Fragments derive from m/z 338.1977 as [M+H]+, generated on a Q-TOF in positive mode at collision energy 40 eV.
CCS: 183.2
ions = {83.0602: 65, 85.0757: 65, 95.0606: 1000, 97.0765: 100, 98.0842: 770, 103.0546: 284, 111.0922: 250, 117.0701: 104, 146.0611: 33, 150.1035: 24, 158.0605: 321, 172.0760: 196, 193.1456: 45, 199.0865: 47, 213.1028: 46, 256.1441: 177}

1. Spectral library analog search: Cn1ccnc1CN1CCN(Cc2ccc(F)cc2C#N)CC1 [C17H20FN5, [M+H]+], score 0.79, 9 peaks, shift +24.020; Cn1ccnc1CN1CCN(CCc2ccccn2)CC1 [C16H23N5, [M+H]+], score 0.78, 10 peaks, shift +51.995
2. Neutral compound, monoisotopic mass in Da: 337.1903
3. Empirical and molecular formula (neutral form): C19H23N5O
4. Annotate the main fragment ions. 172.0760 C11H10NO+; 158.0605 C10H8NO+; 111.0922 C6H11N2+; 98.0842 C5H10N2+; 95.0606 C5H7N2+
5. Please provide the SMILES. Cn1ccnc1CN1CCN(Cc2ncc(-c3ccccc3)o2)CC1
6. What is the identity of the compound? 1-[(1-methyl-1H-imidazol-2-yl)methyl]-4-[(5-phenyl-1,3-oxazol-2-yl)methyl]piperazine
